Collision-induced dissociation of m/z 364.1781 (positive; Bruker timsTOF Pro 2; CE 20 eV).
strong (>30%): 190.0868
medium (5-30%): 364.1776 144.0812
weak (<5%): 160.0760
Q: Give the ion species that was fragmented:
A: [M+H]+
Q: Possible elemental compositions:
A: C20H21N5O2 (+3.6 ppm), C17H25ClF3N3 (+5.3 ppm), C17H25N5O2S (-5.7 ppm), C10H27FN5O6P (+7.0 ppm), C13H26FN7S2 (+9.1 ppm); 52 CHNOPSFCl formulas within 10 ppm
Q: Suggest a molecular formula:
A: C20H21N5O2
Q: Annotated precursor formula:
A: C20H22N5O2+
Q: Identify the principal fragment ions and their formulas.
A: 190.0868 C11H12NO2+, 144.0812 C10H10N+
Q: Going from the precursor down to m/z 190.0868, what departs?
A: C9H10N4
Q: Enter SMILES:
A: Cc1nc(-c2cccc(NC(=O)c3ccccc3N3CCOCC3)c2)n[nH]1
